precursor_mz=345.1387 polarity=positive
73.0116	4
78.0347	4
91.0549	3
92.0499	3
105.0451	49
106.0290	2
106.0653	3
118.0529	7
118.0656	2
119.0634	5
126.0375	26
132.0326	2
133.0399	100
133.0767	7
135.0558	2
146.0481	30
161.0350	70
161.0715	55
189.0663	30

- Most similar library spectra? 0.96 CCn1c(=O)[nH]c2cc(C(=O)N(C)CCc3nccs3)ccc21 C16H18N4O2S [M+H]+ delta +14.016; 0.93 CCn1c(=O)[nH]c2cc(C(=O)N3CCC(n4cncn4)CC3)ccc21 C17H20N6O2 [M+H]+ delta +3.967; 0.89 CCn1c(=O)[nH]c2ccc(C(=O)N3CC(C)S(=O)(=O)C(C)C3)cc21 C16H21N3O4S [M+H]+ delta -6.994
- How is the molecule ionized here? [M+H]+
- What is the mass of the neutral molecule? 344.1307
- Neutral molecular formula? C17H20N4O2S
- Please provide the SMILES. CCn1c(=O)[nH]c2cc(C(=O)N(C)CCc3nc(C)cs3)ccc21
- MS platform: Bruker timsTOF Pro 2
- Energy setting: 60 eV
- Collision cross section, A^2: 187.1
